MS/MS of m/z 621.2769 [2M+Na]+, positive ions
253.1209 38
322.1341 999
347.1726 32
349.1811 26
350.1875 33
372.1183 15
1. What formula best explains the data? C17H18FN3O
2. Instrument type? Bruker timsTOF Pro 2
3. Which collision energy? 20 eV
4. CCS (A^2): 237.2
